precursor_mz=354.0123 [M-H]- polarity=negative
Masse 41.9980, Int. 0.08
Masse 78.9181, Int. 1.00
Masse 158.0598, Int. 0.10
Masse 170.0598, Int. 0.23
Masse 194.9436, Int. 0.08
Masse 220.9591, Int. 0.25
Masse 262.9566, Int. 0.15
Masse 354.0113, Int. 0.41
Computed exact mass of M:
355.0208
Based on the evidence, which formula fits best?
C18H14BrNO2
Substructure-indicative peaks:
78.9181 = bromide; 41.9980 = cyanate
Please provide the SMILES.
C1(C(=O)NCc2ccccc2)=Cc2cc(Br)ccc2OC=C1
Any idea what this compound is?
N-benzyl-7-bromo-1-benzoxepine-4-carboxamide
MS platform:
Orbitrap ID-X
Which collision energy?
NCE 20/30/60 merged
